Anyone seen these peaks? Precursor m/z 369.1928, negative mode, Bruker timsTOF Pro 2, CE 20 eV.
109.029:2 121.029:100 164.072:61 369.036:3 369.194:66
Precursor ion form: [M-H]-. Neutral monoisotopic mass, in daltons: 370.2005. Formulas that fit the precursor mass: C20H26N4O3 (-1.1 ppm), C15H29F3N4OS (-3.6 ppm), C14H31ClN4O5 (+4.8 ppm); 57 CHNOPSFCl formulas within 10 ppm. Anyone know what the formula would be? C20H26N4O3. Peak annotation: 164.072 C9H10NO2-; 121.029 C7H5O2-. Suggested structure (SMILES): Cn1cc(NC(=O)N2CCOc3cc(O)ccc3C2)c(C2CCCCC2)n1.
